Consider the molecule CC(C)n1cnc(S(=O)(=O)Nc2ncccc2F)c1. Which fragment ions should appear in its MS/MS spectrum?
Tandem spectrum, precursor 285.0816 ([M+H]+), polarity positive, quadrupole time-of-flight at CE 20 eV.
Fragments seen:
130.991 (35, C3H3N2O2S+), 173.039 (999, C6H9N2O2S+), 175.035 (58), 191.049 (21), 221.120 (28), 222.069 (54), 243.035 (40, C8H8FN4O2S+), 285.082 (601, C11H14FN4O2S+)
CCS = 159.1
